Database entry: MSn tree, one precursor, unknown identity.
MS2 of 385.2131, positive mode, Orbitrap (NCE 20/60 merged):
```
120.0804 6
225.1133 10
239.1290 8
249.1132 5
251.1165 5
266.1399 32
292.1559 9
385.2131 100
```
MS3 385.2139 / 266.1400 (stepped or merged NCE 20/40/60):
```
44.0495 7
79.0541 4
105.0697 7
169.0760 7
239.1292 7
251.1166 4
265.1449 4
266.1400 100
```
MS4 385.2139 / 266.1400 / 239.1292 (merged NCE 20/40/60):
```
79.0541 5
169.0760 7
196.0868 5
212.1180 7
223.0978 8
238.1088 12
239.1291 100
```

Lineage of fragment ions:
C23H25N6+, minus C8H9N gives C15H16N5+, minus CHN gives C14H15N4+
adduct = [M+H]+
formula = C23H24N6
smiles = c1ccccc1N1CCN(c2ncnc3c2cnn3-c2cc(C)ccc2C)CC1
